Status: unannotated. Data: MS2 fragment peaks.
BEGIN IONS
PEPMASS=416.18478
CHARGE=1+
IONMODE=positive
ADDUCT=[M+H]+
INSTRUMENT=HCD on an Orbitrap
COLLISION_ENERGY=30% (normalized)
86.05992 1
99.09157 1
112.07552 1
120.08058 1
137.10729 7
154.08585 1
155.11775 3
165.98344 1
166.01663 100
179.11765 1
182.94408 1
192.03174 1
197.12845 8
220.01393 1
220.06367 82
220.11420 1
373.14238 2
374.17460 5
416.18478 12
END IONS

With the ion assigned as [M+H]+, the free molecule has mass 416.18478 - 1.0073 = 415.1775.
Formula: C21H26ClN5O2, 0.0 ppm, RDBE 11 (one of 59 candidates at 5 ppm).
Fragments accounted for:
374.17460 C19H25ClN5O+, loss of ketene (C2H2O)
220.06367 C11H11ClN3+, loss of C10H16N2O2
197.12845 C10H17N2O2+, loss of C11H10ClN3
166.01663 C7H5ClN3+, loss of C14H22N2O2
137.10729 C8H13N2+, loss of C13H14ClN3O2
Each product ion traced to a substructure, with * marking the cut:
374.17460 *N1CCN(CC#CCOC2CCN(c3ncc(C#N)cc3Cl)CC2)CC1
220.06367 *C1CCN(c2ncc(C#N)cc2Cl)CC1
197.12845 *OCC#CCN1CCN(C(C)=O)CC1
137.10729 *CC#CCN1CCN(*)CC1
On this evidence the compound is 6-(4-{[4-(4-acetylpiperazin-1-yl)but-2-yn-1-yl]oxy}piperidin-1-yl)-5-chloropyridine-3-carbonitrile (C21H26ClN5O2), SMILES c1nc(N2CCC(OCC#CCN3CCN(C(C)=O)CC3)CC2)c(Cl)cc1C#N.
